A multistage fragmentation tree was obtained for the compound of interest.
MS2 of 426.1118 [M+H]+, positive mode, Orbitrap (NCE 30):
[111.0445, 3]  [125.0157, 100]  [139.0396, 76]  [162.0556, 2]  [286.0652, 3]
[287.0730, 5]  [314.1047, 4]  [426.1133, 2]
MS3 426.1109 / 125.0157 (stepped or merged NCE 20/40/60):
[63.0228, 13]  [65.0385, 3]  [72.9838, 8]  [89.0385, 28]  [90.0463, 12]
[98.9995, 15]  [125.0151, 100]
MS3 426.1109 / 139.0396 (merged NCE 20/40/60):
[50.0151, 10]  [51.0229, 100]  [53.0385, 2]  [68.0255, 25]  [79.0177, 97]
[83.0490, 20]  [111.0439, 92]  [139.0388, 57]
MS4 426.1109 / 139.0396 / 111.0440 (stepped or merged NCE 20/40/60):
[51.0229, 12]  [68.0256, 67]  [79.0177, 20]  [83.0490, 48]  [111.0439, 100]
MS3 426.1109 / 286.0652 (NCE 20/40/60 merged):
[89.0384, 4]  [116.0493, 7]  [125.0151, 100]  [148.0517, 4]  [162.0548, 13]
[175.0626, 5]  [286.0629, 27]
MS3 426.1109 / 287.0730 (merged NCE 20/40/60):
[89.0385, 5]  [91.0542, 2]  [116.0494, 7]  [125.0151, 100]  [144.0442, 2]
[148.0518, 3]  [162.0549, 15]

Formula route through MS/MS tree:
C23H21ClNO5+, minus C16H15NO5 gives C7H6Cl+
C23H21ClNO5+, minus C16H14ClNO2 gives C7H7O3+, minus CO gives C6H7O2+
Determine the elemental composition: C23H20ClNO5. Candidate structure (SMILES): COC(=O)c1ccc(COc2cccc3c2CCN(Cc2ccc(Cl)cc2)C3=O)o1.
